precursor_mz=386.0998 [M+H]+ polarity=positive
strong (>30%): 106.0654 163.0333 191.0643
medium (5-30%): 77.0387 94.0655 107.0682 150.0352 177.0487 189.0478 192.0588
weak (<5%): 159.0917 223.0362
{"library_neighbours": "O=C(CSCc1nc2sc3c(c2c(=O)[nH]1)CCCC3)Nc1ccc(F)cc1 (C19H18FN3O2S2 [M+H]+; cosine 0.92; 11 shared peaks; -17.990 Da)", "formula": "C19H19N3O2S2", "diagnostic_ions": "77.0387 = phenyl", "rdbe": "12", "smiles": "O=C(CSCc1nc2sc3c(c2c(=O)[nH]1)CCCC3)Nc1ccccc1", "instrument": "Bruker timsTOF Pro 2", "collision_energy": "60 eV", "ccs": "195.2"}
